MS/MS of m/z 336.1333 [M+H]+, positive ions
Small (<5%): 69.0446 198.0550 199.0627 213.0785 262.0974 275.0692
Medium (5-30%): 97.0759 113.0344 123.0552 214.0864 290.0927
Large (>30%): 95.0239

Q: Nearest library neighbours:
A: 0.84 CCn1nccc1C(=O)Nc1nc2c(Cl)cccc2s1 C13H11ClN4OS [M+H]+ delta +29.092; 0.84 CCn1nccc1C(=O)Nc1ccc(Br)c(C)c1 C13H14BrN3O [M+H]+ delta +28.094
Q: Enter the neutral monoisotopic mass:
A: 335.1270
Q: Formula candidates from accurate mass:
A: C10H23ClFN3O6 (+0.2 ppm), C19H17N3O3 (-2.9 ppm), C9H18ClF4N7 (+3.5 ppm); 29 CHNOPSFCl formulas within 5 ppm
Q: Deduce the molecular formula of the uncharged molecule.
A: C19H17N3O3
Q: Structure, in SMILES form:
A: CCn1nccc1C(=O)Nc1cc2oc3ccccc3c2cc1OC
Q: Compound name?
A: 1-ethyl-N-(2-methoxydibenzo[b,d]furan-3-yl)-1H-pyrazole-5-carboxamide
Q: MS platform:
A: Orbitrap ID-X
Q: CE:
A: NCE 45
